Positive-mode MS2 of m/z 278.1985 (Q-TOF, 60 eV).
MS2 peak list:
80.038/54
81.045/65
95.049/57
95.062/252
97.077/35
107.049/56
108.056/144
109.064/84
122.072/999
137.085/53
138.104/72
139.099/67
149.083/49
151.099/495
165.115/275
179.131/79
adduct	[M+H]+
formula	C14H23N5O
smiles	CCC(=O)N1CCCN(c2ccnc(N(C)C)n2)CC1
